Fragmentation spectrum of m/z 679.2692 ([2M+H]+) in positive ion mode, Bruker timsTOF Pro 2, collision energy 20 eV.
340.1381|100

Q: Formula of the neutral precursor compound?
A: C15H16F3N5O
Q: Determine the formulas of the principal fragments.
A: 340.1381 C15H17F3N5O+
